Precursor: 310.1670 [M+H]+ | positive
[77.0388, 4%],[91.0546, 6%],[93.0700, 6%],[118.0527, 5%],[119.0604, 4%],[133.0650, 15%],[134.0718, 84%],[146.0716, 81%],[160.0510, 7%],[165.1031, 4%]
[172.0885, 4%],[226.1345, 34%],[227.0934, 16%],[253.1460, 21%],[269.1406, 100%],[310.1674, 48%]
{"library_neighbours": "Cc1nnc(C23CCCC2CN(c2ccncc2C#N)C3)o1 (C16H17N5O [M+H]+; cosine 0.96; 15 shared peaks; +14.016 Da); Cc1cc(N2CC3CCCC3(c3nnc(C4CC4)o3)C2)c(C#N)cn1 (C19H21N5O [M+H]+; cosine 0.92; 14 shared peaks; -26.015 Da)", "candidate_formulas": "C14H28FNOS2 (+0.3 ppm), C17H19N5O (+2.5 ppm), C16H24ClN3O (-3.4 ppm), C13H25ClFN3O2 (-7.1 ppm), C14H25F2NO2S (+7.5 ppm); 21 CHNOPSFCl formulas within 10 ppm", "formula": "C17H19N5O", "fragments": "269.1406 C15H17N4O+; 253.1460 C15H17N4+; 226.1345 C14H16N3+; 146.0716 C8H8N3+; 134.0718 C7H8N3+; 118.0527 C7H6N2+; 93.0700 C7H9+; 91.0546 C7H7+", "neutral_losses": "C2H3N (acetonitrile) to 269.1406", "groups": "nitrile, pyridine, pyrrolidine", "smiles": "Cc1cc(N2CC3CCCC3(c3nnc(C)o3)C2)c(C#N)cn1", "instrument": "Bruker timsTOF Pro 2", "collision_energy": "40 eV", "ccs": "179.3"}
